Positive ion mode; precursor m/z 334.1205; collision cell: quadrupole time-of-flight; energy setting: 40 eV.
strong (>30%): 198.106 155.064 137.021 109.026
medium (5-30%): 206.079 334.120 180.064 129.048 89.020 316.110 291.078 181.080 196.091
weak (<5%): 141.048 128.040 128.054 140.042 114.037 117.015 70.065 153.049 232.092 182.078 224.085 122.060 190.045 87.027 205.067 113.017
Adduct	[M+H]+
Neutral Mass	333.1123
Formula	C14H18F3N3OS
Precursor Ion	C14H19F3N3OS+
Fragments	198.106 C9H16N3S+; 155.064 C7H11N2S+; 137.021 C5H4F3O+
Groups	amide, piperazine, thiazole, trifluoromethyl
Smiles	CCc1cnc(N2CCN(C(=O)C3CC3C(F)(F)F)CC2)s1
Name	rac-1-(5-ethyl-1,3-thiazol-2-yl)-4-[(1R,2R)-2-(trifluoromethyl)cyclopropanecarbonyl]piperazine
